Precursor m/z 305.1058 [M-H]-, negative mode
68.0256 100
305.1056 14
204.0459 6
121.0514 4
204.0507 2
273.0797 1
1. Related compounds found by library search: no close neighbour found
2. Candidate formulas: C14H15FN4O3 (+0.8 ppm), C14H23FO2S2 (+2.4 ppm), C15H24Cl2O2 (-7.4 ppm), C9H21F2N2O5P (-8.3 ppm), C22H14N2 (-8.6 ppm); 46 CHNOPSFCl formulas within 10 ppm
3. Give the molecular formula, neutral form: C14H15FN4O3
4. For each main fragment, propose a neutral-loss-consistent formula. 121.0514 C5H5N4-, 68.0256 C2H2N3-
5. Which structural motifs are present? ester, amide, methoxy, benzene ring, aryl fluoride
6. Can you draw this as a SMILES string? COC(=O)C(NC(=O)C(C)n1cncn1)c1ccccc1F
7. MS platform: Bruker timsTOF Pro 2
8. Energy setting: 20/40/60 eV combined
9. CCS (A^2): 169.2
